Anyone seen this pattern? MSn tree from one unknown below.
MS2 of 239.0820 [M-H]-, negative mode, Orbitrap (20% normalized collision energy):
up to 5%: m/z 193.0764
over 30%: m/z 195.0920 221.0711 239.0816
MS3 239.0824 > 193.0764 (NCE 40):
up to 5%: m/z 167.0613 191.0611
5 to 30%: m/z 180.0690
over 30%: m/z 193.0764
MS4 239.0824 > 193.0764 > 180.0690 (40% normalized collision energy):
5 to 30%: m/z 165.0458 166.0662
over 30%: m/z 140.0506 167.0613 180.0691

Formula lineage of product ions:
C14H11N2O2- -(CH2O2)-> C13H9N2- -(CH)-> C12H8N2-
1. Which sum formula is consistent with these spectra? C14H12N2O2
2. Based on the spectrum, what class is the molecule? Alkaloids and derivatives > Harmala alkaloids
3. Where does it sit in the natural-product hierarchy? Alkaloids / Tryptophan alkaloids
4. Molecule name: 3-(9H-pyrido(3,4-b)indol-1-yl)propanoic acid
5. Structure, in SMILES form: O=C(O)CCc1nccc2c1[nH]c1ccccc12
6. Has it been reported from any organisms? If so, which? Picrasma quassioides, Eurycoma longifolia, Aerva lanata and others
